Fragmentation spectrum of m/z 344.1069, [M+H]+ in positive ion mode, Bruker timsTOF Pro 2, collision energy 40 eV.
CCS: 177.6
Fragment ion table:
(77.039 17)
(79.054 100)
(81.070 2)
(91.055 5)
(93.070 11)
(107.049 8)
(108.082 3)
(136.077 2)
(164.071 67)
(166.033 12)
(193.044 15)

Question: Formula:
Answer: C17H17N3O3S
Question: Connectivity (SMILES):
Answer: Cc1sc(NC(=O)CN2C(=O)C3CC=CCC3C2=O)c(C#N)c1C
Question: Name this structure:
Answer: N-(3-cyano-4,5-dimethylthiophen-2-yl)-2-(1,3-dioxo-2,3,3a,4,7,7a-hexahydro-1H-isoindol-2-yl)acetamide
